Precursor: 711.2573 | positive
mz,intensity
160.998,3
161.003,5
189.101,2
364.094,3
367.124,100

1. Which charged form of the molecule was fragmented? [2M+Na]+
2. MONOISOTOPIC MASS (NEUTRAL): 344.1348
3. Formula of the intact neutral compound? C16H19F3N2O3
4. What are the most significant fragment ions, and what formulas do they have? 161.003 C9H2FO2+
5. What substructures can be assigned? amide, benzene ring, aryl fluoride
6. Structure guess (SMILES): C1CCCCC1NC(=O)CNC(=O)c1ccc(F)cc1OC(F)F
7. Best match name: N-cyclohexyl-2-{[2-(difluoromethoxy)-4-fluorophenyl]formamido}acetamide
8. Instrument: Bruker timsTOF Pro 2
9. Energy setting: 60 eV
10. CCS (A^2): 260.6
